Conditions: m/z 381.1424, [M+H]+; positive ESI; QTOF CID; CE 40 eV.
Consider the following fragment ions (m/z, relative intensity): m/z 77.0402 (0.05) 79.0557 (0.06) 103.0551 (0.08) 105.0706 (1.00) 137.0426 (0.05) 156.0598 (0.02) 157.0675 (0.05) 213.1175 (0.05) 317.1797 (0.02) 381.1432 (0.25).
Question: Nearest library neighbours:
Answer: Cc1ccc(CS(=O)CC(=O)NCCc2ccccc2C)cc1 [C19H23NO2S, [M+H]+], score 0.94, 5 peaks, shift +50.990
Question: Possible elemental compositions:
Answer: C17H24N4O2S2 (+2.8 ppm), C14H25F4O5P (-6.4 ppm), C14H26ClN4O4P (-7.6 ppm), C18H27Cl2FO3 (+7.9 ppm); 127 CHNOPSFCl formulas within 10 ppm
Question: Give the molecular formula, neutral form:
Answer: C17H24N4O2S2
Question: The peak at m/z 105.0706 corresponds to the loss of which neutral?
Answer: C9H16N4O2S2
Question: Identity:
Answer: 1-(3-ethyl-1,2,4-thiadiazol-5-yl)-4-(2-phenylethanesulfonyl)-1,4-diazepane
Question: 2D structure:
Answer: CCc1nsc(N2CCCN(S(=O)(=O)CCc3ccccc3)CC2)n1
